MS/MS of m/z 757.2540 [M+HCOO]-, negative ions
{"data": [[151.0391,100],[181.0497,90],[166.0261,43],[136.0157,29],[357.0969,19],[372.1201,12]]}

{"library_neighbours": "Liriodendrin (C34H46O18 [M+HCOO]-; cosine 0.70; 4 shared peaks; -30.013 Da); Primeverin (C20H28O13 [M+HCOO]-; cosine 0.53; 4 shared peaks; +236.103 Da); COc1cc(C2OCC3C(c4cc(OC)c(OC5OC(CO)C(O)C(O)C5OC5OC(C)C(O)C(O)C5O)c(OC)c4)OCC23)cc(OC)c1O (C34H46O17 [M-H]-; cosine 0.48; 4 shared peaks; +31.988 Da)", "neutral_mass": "712.2578", "formula": "C33H44O17", "precursor_ion": "C34H45O19-", "fragments": "357.0969 C19H17O7-; 181.0497 C9H9O4-; 151.0391 C8H7O3-", "rdbe": "12", "np_class": "Shikimates and Phenylpropanoids > Lignans", "smiles": "COc1cc(C2OCC3C(c4cc(OC)c(OC5OC(CO)C(O)C(O)C5O)c(OC)c4)OCC23)ccc1OC1OC(CO)C(O)C(O)C1O", "name": "(+)-Medioresinol Di-O-", "main_family": "Araliaceae", "instrument": "Orbitrap ID-X", "collision_energy": "NCE 60%"}
